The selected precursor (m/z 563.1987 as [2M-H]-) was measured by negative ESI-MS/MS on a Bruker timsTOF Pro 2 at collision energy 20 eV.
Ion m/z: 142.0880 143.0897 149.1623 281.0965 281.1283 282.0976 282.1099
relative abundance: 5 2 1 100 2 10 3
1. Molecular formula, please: C13H18N2O3S
2. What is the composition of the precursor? C26H35N4O6S2-
3. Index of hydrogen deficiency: 6
4. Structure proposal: s1cc(CC(=O)N2CCC(C(=O)O)CC2C)nc1C
